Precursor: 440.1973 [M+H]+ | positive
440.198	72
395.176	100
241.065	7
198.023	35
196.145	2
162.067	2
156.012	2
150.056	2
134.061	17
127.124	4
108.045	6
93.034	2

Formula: C19H29N5O5S
Fragments: 395.176 C18H27N4O4S+; 198.023 C8H8NO3S+; 134.061 C8H8NO+; 127.124 C7H15N2+; 108.045 C6H6NO+
Smiles: CC(=O)Nc1ccc(S(=O)(=O)N(C)CC(=O)N2CCN(C(C)(C)C(N)=O)CC2)cc1
Name: 2-methyl-2-{4-[2-(N-methyl-4-acetamidobenzenesulfonamido)acetyl]piperazin-1-yl}propanamide
Instrument: Bruker timsTOF Pro 2
Collision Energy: 20/40/60 eV combined
Ccs: 204.1
